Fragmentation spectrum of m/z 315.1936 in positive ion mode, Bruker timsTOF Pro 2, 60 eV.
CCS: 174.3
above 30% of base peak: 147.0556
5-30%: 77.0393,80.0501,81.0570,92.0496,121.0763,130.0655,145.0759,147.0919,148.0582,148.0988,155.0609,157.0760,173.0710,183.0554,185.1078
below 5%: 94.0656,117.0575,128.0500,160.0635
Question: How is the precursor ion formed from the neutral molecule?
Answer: [M+H]+
Question: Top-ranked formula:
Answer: C16H22N6O
Question: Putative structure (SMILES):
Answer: CC(C)n1cc(CNc2ccc3c(c2)N(C(N)=O)CCC3)nn1
